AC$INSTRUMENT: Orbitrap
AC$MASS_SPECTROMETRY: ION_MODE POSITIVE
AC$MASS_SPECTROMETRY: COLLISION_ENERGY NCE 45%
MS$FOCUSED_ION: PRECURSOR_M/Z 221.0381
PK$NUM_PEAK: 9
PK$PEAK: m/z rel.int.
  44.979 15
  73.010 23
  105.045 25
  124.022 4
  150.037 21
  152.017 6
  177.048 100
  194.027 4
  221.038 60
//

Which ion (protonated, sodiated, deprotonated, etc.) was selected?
[M+H]+
Formula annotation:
C10H8N2O2S
Label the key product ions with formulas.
177.048 C9H9N2S+
Identify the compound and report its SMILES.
Cc1nc(-c2cccnc2)sc1C(=O)O
